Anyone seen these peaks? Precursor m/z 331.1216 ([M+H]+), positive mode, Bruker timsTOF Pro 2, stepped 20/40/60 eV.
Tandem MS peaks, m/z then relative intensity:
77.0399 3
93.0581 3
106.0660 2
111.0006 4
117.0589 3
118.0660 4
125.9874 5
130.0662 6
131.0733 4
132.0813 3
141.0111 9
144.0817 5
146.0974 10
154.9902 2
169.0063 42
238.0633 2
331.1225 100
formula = C18H19ClN2O2
smiles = O=C(c1ccc(Cl)c(OC)c1)N1CCC(Cc2ccncc2)C1
name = 4-{[1-(4-chloro-3-methoxybenzoyl)pyrrolidin-3-yl]methyl}pyridine
